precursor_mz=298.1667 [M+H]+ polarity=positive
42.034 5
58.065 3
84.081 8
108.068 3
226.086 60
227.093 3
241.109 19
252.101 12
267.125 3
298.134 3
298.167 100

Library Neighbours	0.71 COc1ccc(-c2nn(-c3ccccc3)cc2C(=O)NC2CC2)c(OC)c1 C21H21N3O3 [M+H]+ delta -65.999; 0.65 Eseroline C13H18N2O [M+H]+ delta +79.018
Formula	C16H19N5O
Precursor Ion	C16H20N5O+
Smiles	CN1CCN(c2cc3c(nn2)Oc2ccccc2N3C)CC1
Name	Pipofezine
Instrument	Orbitrap ID-X
Collision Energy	NCE 15/20/45/60 merged
